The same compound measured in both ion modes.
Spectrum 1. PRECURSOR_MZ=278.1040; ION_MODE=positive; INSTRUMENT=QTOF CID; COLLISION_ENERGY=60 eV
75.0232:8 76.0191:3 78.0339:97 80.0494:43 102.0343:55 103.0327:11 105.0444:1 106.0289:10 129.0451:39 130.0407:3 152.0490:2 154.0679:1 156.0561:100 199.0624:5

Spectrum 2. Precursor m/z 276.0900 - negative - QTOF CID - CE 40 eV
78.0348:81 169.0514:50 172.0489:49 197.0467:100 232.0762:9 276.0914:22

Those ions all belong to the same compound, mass 277.0967 from 278.1040 as [M+H]+, 277.0973 from 276.0900 as [M-H]-.
formula	C15H11N5O
fragments	from the [M-H]- precursor, 197.0467 C10H5N4O-, 169.0514 C9H5N4-, 78.0348 C5H4N-
smiles	O=C(Nc1ccc(-c2cncnc2)cn1)c1cccnc1
